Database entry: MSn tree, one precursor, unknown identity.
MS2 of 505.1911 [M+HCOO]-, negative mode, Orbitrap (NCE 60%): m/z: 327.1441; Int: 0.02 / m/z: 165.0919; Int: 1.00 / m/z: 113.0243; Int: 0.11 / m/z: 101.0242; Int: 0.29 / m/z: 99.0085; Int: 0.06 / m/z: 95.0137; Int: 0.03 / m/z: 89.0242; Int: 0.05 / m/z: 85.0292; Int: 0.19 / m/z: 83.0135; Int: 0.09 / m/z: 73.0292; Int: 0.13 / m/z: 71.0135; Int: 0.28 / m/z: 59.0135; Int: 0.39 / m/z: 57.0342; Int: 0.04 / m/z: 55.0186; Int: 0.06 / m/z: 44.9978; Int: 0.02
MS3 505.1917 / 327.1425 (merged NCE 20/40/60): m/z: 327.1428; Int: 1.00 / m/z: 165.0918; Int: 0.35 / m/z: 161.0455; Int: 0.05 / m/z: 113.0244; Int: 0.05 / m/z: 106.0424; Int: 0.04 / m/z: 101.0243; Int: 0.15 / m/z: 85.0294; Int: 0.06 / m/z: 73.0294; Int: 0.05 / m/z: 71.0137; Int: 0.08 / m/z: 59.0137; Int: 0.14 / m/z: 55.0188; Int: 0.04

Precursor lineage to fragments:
C22H33O13-, minus C6H10O6 gives C16H23O7-
FORMULA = C21H32O11
SMILES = CC(CCc1ccc(O)cc1)OC1OC(COC2OC(CO)C(O)C2O)C(O)C(O)C1O
NAME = 6''-Arabinosylrhododendrin
REPORTED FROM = Betula platyphylla, Betula pendula
